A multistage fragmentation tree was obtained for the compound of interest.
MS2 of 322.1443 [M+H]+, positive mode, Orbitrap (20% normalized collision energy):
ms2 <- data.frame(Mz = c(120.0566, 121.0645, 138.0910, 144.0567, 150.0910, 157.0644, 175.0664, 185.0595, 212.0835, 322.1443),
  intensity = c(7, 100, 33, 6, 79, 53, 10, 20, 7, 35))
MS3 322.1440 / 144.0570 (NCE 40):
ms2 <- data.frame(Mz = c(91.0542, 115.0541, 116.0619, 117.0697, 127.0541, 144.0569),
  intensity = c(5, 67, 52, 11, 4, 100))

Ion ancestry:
C20H20NO3+, minus C10H12NO2 gives C10H8O+
So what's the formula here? C20H19NO3
Proposed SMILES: O=C(COc1ccc2ccccc2c1)NCCc1cccc(O)c1
